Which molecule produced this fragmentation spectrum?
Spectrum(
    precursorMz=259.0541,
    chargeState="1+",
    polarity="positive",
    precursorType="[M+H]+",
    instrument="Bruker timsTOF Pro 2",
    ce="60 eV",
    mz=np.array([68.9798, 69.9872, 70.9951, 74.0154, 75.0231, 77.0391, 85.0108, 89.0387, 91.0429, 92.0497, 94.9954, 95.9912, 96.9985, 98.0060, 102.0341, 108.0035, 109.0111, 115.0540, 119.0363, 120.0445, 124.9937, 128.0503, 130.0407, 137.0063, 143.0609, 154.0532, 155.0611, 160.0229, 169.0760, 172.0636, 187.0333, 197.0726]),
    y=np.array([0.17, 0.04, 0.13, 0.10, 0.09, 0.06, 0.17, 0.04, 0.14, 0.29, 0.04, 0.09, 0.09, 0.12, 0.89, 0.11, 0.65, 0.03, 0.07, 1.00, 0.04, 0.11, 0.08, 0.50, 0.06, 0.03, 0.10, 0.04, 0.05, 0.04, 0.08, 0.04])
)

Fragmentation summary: 160.0229 C9H6NS+; 77.0391 C6H5+; 75.0231 C6H3+; 74.0154 C6H2+; 68.9798 C3HS+. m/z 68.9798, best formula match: C3HS+. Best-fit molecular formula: C13H10N2O2S. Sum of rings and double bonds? 10. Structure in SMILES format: Cc1oncc1-c1csc(-c2ccccc2O)n1.
